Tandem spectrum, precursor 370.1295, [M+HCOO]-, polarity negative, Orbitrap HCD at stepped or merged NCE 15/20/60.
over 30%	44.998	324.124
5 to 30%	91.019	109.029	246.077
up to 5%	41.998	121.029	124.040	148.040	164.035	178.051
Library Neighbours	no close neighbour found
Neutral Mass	325.1314
Formula	C19H19NO4
Fragments	324.124 C19H18NO4-; 246.077 C13H12NO4-; 109.029 C6H5O2-; 91.019 C6H3O-; 44.998 CHO2-
Neutral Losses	CH2O2 (formic acid from the adduct) to 324.124
Diagnostic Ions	41.998 = cyanate
Groups	amide, alcohol, benzene ring
Smiles	O=C(NCC(O)(c1ccccc1)C1CC1)c1ccc2c(c1)OCO2
